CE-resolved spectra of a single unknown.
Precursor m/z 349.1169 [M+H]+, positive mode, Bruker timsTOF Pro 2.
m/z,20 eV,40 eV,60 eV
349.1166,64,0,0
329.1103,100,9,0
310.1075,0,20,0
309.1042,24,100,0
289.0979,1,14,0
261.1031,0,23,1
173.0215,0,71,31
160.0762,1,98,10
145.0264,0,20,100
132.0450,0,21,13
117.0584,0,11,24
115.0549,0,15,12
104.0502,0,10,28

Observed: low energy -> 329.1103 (C18H15F2N2O2+) base peak; high energy -> 145.0264 (C7H4F3+) base peak.
Q: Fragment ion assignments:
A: 329.1103 C18H15F2N2O2+; 309.1042 C18H14FN2O2+; 289.0979 C18H13N2O2+; 173.0215 C8H4F3O+; 160.0762 C10H10NO+; 145.0264 C7H4F3+
Q: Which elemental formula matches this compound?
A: C18H15F3N2O2
Q: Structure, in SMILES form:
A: O=C(Nc1cccc(N2CCCC2=O)c1)c1ccccc1C(F)(F)F
Q: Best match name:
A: N-[3-(2-oxopyrrolidin-1-yl)phenyl]-2-(trifluoromethyl)benzamide
